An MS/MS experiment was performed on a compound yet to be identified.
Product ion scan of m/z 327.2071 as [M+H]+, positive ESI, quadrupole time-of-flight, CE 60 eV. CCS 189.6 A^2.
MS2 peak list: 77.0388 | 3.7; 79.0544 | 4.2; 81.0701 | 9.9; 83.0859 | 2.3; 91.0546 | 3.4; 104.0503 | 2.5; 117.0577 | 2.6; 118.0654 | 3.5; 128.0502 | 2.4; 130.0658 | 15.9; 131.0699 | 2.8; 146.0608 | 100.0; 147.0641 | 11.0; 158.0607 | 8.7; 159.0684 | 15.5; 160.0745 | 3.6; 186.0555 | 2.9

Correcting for [M+H]+, the parent compound comes out at 327.2071 - 1.0073 = 326.1998 Da.
10 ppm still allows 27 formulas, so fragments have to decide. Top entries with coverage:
C11H28FN6O2P +0.9 ppm, 72%
C20H26N2O2 +1.2 ppm, 91%
C15H27ClN6 +3.8 ppm, 82%
C13H23FN8O +5.9 ppm, 86%
In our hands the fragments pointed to C20H26N2O2: +1.2 ppm, RDBE 9.
Annotated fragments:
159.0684 C10H9NO+, loss of C10H18NO
158.0607 C10H8NO+, loss of C10H19NO
146.0608 C9H8NO+, loss of C11H19NO
130.0658 C9H8N+, loss of C11H19NO2
81.0701 C6H9+, loss of C14H18N2O2
79.0544 C6H7+, loss of C14H20N2O2
77.0388 C6H5+, loss of C14H22N2O2; phenyl
Fragment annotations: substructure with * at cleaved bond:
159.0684 *Cn1ccc(=O)c2ccccc21
158.0607 *Cn1ccc(=O)c2ccccc21
146.0608 *n1ccc(=O)c2ccccc21
81.0701 *C1CCCCC1
The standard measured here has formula C20H26N2O2 and structure O=C(Cn1ccc(=O)c2ccccc21)NCCCC1CCCCC1.
